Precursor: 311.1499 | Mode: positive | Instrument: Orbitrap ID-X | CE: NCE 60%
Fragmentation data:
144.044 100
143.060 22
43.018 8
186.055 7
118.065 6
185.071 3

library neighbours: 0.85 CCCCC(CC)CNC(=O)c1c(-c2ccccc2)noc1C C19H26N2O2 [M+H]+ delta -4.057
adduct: [M+H]+
neutral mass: 310.1430
candidate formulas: C17H26OS2 (+0.4 ppm), C17H18N4O2 (-1.1 ppm), C12H19ClN8 (+1.6 ppm), C12H21F3N4S (-4.1 ppm); 18 CHNOPSFCl formulas within 5 ppm
formula: C17H18N4O2
fragments: 186.055 C11H8NO2+; 185.071 C11H9N2O+; 144.044 C9H6NO+; 143.060 C9H7N2+; 118.065 C8H8N+; 43.018 C2H3O+
groups: amide; benzene ring; imidazole
smiles: Cc1onc(-c2ccccc2)c1C(=O)NCCCn1ccnc1
